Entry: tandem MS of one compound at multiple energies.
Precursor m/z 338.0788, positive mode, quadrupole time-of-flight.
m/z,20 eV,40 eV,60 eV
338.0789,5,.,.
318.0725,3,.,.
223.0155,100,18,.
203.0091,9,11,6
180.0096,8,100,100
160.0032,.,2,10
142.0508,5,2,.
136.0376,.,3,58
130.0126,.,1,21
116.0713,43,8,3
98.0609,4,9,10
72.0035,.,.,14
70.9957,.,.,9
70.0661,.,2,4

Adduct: [M+H]+
Fragments: 223.0155 C7H6F3N2OS+, 116.0713 C5H10NO2+, 98.0609 C5H8NO+
Formula: C12H14F3N3O3S
Smiles: Cc1csc(C(NC(=O)N2CCC(C(=O)O)C2)C(F)(F)F)n1
